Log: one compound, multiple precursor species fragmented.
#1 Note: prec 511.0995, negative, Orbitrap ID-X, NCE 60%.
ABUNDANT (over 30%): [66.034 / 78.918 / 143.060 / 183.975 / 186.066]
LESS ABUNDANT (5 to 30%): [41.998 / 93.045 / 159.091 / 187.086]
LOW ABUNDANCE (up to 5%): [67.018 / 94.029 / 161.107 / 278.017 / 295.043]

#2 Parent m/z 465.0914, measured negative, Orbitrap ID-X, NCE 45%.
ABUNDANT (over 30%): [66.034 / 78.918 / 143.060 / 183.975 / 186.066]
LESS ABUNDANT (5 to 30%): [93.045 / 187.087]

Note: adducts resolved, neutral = 466.1013 from 511.0995 as [M+HCOO]-; 466.0987 from 465.0914 as [M-H]-.
Molecular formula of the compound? C23H23BrN4O2
Which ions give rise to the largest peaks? from the [M+HCOO]- precursor, 41.998 CNO-
Class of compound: Piperidines / N-acylpiperidines
Give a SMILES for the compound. c1cncc(-n2cccc2C(=O)N2CCC(C(=O)Nc3ccc(Br)cc3C)CC2)c1
Which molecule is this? N-(4-BROMO-2-METHYLPHENYL)-1-[1-(PYRIDIN-3-YL)-1H-PYRROLE-2-CARBONYL]PIPERIDINE-4-CARBOXAMIDE
